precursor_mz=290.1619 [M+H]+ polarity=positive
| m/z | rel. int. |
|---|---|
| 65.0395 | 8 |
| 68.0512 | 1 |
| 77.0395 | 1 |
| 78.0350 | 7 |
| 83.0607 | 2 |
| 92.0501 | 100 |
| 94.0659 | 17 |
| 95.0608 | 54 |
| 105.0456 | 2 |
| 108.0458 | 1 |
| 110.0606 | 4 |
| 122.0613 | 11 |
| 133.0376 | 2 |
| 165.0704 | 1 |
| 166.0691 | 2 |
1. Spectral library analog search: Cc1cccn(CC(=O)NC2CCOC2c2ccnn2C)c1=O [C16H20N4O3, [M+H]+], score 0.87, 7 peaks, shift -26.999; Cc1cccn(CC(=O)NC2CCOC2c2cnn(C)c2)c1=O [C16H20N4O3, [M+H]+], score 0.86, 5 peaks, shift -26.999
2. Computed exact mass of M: 289.1539
3. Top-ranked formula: C14H19N5O2
4. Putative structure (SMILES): COc1ncccc1CNC(=O)N(C)Cc1cnn(C)c1
5. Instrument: Bruker timsTOF Pro 2
6. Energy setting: 60 eV
7. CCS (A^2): 165.9
